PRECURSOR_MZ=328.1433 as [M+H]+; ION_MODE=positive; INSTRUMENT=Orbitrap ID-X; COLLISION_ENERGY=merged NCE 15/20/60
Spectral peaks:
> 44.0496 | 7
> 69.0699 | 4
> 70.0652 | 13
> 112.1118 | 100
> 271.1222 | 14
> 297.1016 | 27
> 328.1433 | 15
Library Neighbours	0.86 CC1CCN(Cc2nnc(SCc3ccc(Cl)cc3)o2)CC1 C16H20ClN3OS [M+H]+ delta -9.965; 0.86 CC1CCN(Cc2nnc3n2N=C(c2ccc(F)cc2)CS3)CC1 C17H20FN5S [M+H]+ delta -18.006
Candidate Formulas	C12H23ClFN3O4 (-0.3 ppm), C8H22ClN9OS (+1.1 ppm), C13H21N5O3S (-1.5 ppm), C12H25NO7S (+2.6 ppm), C13H18F5N3O (-3.0 ppm); 19 CHNOPSFCl formulas within 5 ppm
Formula	C13H21N5O3S
Fragments	297.1016 C12H17N4O3S+, 271.1222 C11H19N4O2S+, 112.1118 C7H14N+
Name	N-methyl-N'-[({5-[(4-methyl-1-piperidinyl)methyl]-1,3,4-oxadiazol-2-yl}sulfanyl)acetyl]urea
Smiles	CNC(=O)NC(=O)CSc1nnc(CN2CCC(C)CC2)o1
